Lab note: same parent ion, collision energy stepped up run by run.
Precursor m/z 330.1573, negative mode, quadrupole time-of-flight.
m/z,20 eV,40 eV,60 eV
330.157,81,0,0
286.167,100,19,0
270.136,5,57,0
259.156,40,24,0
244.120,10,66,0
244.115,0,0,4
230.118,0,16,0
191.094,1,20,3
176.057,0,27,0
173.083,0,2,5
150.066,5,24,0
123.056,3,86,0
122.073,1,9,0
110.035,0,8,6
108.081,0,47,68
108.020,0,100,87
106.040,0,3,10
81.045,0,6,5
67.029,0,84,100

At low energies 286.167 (C15H20N5O-) dominates the spectrum; 67.029 (C3H3N2-) does so at high energies.
ADDUCT	[M-H]-
FRAGMENTS	286.167 C15H20N5O-; 270.136 C14H16N5O-; 244.120 C12H14N5O-; 176.057 C7H6N5O-; 150.066 C7H8N3O-; 123.056 C6H7N2O-; 108.020 C4H2N3O-; 106.040 C5H4N3-
FORMULA	C16H21N5O3
SMILES	CC(C)(C(=O)O)n1cc(NC(=O)c2ccnn2C2CCCC2)cn1
